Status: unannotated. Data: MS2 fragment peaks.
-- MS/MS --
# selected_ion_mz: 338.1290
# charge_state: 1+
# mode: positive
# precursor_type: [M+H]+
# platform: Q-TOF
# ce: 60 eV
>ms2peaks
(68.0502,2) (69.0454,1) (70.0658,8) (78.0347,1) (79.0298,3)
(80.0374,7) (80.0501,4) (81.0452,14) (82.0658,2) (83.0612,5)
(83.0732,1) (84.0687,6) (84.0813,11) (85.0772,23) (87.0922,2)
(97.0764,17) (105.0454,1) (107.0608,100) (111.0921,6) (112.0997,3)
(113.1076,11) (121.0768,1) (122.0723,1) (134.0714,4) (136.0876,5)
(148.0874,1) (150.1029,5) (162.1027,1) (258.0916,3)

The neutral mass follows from [M+H]+ as 338.1290 - 1.0073 = 337.1217 Da.
Mass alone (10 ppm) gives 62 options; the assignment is C14H19N5O3S, error +2.6 ppm, RDBE 8.
Annotated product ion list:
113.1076 C6H13N2+, loss of C8H7N3O3S
107.0608 C6H7N2+, loss of C8H13N3O3S
85.0772 C4H9N2+, loss of C10H11N3O3S
84.0813 C5H10N+, loss of C9H10N4O3S
81.0452 C4H5N2+, loss of C10H15N3O3S
80.0374 C4H4N2+, loss of C10H16N3O3S
70.0658 C4H8N+, loss of C10H12N4O3S
It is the C14H19N5O3S compound drawn as CC(c1ncccn1)N1CCN(S(=O)(=O)Cc2ccon2)CC1.
Mirror-image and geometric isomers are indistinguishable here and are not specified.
